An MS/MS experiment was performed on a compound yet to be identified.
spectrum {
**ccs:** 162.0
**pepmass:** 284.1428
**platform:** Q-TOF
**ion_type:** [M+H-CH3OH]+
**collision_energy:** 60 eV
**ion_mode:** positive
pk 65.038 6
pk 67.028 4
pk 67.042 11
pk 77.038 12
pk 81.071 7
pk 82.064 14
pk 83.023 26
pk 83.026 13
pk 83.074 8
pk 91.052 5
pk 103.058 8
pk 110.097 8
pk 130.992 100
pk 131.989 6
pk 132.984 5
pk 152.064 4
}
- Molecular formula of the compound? C14H25N3O3S
- Structure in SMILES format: c1nn(C(C)C)cc1S(=O)(=O)N(C)C1CCC(OC)CC1
